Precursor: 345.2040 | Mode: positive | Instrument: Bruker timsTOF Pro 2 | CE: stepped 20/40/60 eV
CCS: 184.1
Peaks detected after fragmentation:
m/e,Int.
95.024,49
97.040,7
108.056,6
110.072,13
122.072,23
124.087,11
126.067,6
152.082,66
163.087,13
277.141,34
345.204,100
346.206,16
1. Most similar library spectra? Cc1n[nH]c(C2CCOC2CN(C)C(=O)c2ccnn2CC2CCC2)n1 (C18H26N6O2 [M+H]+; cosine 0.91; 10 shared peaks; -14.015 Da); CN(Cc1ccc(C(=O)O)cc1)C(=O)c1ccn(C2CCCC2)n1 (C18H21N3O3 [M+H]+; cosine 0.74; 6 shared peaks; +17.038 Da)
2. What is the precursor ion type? [M+H]+
3. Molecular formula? C17H24N6O2
4. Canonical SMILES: CN(CC1OCCC1c1ncn[nH]1)C(=O)c1ccnn1CC1CCC1
